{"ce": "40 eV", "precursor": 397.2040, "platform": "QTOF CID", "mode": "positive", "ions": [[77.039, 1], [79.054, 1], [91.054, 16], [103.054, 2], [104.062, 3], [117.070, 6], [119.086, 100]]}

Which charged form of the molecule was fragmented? [M+H]+. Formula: C22H25FN4O2. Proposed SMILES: CCc1ccc(Cn2nnc(C(=O)NCCc3ccc(F)c(OC)c3)c2C)cc1.
